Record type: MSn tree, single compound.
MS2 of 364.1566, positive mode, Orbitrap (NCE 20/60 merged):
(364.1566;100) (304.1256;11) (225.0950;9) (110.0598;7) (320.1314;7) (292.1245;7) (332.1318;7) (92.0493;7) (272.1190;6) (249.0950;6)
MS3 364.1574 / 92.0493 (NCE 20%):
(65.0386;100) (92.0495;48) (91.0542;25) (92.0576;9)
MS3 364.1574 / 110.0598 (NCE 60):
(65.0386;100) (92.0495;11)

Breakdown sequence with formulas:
C20H19FN5O+, minus C14H13FN4O gives C6H6N+
1. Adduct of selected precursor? [M+H]+
2. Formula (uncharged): C20H18FN5O
3. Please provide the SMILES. Cc1cccc(-c2[nH]ncc2-c2ccc(F)c(-c3cnn(CCO)c3)c2)n1
